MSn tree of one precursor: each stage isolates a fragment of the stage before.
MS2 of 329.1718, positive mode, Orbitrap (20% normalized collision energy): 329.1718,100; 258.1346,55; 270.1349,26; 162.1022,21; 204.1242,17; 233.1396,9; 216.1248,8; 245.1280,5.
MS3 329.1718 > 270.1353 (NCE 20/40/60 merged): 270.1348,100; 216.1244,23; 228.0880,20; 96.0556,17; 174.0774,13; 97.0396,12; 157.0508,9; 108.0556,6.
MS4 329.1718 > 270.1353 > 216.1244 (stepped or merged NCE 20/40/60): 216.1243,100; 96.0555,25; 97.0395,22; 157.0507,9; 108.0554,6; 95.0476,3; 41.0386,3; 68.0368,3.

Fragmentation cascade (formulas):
C16H21N6O2+ -(C2H5NO)-> C14H16N5O+ -(C3H2O)-> C11H14N5+
Which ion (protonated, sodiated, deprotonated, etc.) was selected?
[M+H]+
Which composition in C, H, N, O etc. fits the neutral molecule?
C16H20N6O2
Proposed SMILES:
CC(=O)N1CC(C(=O)Nc2cc(C(C)C)nn2-c2ncccn2)C1
Proper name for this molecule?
1-acetyl-N-[3-(propan-2-yl)-1-(pyrimidin-2-yl)-1H-pyrazol-5-yl]azetidine-3-carboxamide
